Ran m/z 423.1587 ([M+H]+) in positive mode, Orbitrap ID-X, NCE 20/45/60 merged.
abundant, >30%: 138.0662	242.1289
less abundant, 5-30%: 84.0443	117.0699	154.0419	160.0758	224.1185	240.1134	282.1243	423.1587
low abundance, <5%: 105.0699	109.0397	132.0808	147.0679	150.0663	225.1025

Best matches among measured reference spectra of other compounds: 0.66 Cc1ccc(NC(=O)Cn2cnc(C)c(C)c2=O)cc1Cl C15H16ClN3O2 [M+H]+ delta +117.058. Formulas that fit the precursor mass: C13H26N8O4S2 (-1.0 ppm), C23H23ClN4O2 (+1.1 ppm), C16H29ClF2O8 (-1.1 ppm), C22H31O2PS2 (+2.6 ppm), C17H24F6O5 (-3.2 ppm); 99 CHNOPSFCl formulas within 5 ppm. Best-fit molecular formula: C23H23ClN4O2. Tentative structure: C(=O)(COc1cc(C)nc(N2CCc3ccccc3C2)n1)Nc1ccc(C)cc1Cl.
